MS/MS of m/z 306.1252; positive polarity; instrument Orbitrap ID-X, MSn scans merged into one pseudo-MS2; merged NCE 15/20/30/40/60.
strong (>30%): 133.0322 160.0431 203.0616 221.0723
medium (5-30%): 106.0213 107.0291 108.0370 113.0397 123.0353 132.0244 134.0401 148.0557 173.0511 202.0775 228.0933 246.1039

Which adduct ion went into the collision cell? [M+H]+. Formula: C15H16FN3O3. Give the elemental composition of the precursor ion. C15H17FN3O3+. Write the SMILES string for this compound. COC(=O)C(C)NC(=O)c1cc(C)n(-c2cccc(F)c2)n1.
